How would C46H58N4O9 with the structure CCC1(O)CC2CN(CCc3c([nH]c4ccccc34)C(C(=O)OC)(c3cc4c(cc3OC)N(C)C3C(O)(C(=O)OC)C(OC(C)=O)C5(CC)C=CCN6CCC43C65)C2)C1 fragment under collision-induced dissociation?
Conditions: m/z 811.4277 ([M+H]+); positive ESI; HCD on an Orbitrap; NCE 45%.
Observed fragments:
dominant (above 30% of base peak):
110.0959 [C7H12N+]	122.0960 [C8H12N+]	124.1115 [C8H14N+]	144.0803 [C10H10N+]	224.1278 [C12H18NO3+]	225.1384 [C15H17N2+]
intermediate (5-30%):
140.1065	188.1067 [C12H14NO+]
